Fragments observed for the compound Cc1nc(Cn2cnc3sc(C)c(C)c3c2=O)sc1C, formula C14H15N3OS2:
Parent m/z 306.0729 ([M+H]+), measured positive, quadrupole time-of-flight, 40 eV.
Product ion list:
70.995 : 2.4; 85.011 : 5.5; 86.019 : 17.5; 126.038 : 100.0 (C6H8NS+); 181.044 : 4.2 (C8H9N2OS+)
Collision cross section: 168.1
